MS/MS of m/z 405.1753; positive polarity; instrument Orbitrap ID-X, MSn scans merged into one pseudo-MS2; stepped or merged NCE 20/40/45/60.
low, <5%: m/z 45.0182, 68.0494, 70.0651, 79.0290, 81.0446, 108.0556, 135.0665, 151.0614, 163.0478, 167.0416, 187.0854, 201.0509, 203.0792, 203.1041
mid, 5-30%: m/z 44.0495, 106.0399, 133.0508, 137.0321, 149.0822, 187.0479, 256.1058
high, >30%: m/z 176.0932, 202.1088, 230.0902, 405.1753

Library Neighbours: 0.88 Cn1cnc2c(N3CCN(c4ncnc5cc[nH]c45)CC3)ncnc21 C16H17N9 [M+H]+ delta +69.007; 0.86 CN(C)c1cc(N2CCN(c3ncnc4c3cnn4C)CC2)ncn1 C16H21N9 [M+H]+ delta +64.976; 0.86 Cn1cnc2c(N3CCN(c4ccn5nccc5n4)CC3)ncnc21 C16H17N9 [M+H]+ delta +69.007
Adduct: [M+H]+
Candidate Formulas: C18H27F2N2O4P (+0.9 ppm), C18H19F3N8 (-1.1 ppm), C13H25FN10S2 (-2.2 ppm); 63 CHNOPSFCl formulas within 5 ppm
Formula: C18H19F3N8
Groups: piperazine, imidazole, pyrimidine, trifluoromethyl
Smiles: c1c(N2CCN(c3ncnc4c3ncn4C)CC2)nc(C2CC2)nc1C(F)(F)F
